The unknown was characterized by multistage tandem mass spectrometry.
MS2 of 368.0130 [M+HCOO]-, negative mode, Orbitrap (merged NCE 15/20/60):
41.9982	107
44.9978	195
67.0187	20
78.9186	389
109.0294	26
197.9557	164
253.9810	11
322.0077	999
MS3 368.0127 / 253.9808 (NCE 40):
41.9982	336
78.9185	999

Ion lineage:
C15H15BrNO5-, minus C5H6O3 gives C10H9BrNO2-
{"formula": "C14H14BrNO3", "smiles": "O=C(NCCC(O)c1ccoc1)c1cccc(Br)c1"}
